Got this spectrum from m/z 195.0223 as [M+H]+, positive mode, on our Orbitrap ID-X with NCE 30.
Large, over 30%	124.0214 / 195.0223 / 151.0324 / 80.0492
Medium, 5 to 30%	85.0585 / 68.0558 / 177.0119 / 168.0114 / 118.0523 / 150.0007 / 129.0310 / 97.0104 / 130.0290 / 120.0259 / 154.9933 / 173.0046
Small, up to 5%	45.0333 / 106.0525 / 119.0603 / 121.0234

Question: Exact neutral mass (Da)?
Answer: 194.0150
Question: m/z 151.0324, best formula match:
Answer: C7H7N2S+
Question: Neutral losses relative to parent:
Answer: H2O (water) to 177.0119; CO2 (carbon dioxide) to 151.0324
Question: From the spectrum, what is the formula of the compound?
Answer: C8H6N2O2S
Question: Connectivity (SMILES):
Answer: O=C(O)c1ccc(-c2cn[nH]c2)s1
Question: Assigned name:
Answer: 5-(1H-Pyrazol-4-yl)thiophene-2-carboxylic Acid
